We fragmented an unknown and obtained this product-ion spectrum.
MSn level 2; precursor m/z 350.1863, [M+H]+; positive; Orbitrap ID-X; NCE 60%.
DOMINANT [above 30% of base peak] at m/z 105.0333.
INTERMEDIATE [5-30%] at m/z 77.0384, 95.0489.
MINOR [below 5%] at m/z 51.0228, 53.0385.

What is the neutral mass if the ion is [M+H]+? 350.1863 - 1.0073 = 349.1790 Da.
Q: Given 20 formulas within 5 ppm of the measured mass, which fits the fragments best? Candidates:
C21H23N3O2 0.0 ppm, 100%
C11H21F2N9O2 +1.1 ppm, 100%
C18H24FN3O3 -3.3 ppm, 100%
Coverage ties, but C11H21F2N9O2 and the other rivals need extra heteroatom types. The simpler C21H23N3O2 is right (0.0 ppm; RDBE 12).
Candidate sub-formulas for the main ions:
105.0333 C7H5O+, loss of C14H19N3O; benzoyl
77.0384 C6H5+, loss of C15H19N3O2; phenyl
Structural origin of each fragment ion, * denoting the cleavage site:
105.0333 *C(=O)c1ccccc1
77.0384 *c1ccccc1
The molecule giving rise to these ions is CCCCCCn1c(O)c(N=NC(=O)c2ccccc2)c2ccccc21 (C21H23N3O2).
